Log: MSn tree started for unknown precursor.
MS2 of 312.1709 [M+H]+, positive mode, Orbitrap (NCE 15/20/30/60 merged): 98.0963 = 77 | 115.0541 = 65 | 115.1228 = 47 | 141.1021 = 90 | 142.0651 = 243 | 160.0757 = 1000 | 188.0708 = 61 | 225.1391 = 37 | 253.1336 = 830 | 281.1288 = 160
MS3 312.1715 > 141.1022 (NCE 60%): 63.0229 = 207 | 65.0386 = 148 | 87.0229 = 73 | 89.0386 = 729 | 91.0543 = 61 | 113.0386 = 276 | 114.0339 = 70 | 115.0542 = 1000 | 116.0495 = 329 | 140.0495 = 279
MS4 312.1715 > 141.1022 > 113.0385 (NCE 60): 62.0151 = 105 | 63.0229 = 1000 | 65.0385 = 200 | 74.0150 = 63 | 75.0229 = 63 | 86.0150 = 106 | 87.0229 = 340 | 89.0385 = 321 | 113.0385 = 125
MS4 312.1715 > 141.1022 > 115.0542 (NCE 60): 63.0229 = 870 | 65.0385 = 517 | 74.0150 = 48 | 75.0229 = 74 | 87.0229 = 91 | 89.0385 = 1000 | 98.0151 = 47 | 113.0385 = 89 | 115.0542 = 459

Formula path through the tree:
C18H22N3O2+ -(C11H9NO)-> C7H13N2O+
Neutral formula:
C18H21N3O2
Annotation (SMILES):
CNC(=O)C1(NC(=O)c2cc(C)c3ccccc3n2)CCCC1
